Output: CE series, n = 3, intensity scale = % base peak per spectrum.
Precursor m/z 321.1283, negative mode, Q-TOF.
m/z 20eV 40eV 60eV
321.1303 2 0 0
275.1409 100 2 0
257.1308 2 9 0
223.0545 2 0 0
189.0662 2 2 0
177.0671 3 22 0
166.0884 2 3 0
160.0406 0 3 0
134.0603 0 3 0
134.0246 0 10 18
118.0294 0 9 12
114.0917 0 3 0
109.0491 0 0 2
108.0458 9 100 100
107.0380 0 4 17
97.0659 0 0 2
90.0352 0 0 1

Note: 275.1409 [C15H19N2O3-] is the top peak at low CE, replaced by 108.0458 [C6H6NO-] once the energy is high.
Q: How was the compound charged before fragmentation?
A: [M-H]-
Q: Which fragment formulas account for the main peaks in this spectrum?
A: 275.1409 C15H19N2O3-; 177.0671 C9H9N2O2-; 134.0246 C7H4NO2-; 118.0294 C7H4NO-; 108.0458 C6H6NO-; 107.0380 C6H5NO-
Q: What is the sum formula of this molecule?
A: C16H22N2O3S
Q: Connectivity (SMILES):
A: O=C(Nc1ccccc1O)C1CSCN1C(=O)CC(C)(C)C
Q: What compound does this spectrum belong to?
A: 3-(3,3-dimethylbutanoyl)-N-(2-hydroxyphenyl)-1,3-thiazolidine-4-carboxamide
